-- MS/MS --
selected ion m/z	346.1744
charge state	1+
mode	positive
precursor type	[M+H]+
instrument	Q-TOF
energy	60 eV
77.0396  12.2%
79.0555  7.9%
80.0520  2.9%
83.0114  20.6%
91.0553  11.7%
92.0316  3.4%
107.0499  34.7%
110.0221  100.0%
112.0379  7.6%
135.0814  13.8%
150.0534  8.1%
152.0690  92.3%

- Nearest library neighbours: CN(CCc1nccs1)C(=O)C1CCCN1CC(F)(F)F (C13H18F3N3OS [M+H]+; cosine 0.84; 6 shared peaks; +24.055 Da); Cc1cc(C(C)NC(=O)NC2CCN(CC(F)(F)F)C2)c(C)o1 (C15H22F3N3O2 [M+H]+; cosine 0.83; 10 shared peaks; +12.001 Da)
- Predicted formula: C16H22F3N3O2
- Major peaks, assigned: 152.0690 C6H9F3N+; 150.0534 C6H7F3N+; 112.0379 C3H5F3N+; 110.0221 C3H3F3N+; 92.0316 C3H4F2N+; 83.0114 C2H2F3+
- SMILES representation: FC(F)(F)CN1CCC(NC(=O)NCc2cccc(OCC)c2)C1
